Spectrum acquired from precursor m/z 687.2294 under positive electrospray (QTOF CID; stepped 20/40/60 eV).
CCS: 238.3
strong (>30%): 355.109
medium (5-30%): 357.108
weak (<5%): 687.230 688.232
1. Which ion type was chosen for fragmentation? [2M+Na]+
2. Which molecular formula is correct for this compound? C17H20N2O3S
